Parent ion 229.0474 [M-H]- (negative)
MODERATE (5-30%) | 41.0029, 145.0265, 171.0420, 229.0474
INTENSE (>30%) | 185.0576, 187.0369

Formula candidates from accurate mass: C7H16FO3PS (+2.2 ppm), C9H6N6O2 (-2.4 ppm), C11H9F3O2 (-3.4 ppm); 11 CHNOPSFCl formulas within 5 ppm
Neutral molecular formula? C11H9F3O2
Give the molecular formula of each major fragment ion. 187.0369 C9H6F3O-, 185.0576 C10H8F3-, 145.0265 C7H4F3-
Neutral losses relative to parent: CO2 (carbon dioxide) to 185.0576
Detected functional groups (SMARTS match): carboxylic acid, benzene ring, trifluoromethyl
Write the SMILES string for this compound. O=C(O)C1(c2cccc(C(F)(F)F)c2)CC1
Which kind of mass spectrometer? Orbitrap ID-X
Which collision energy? NCE 20%
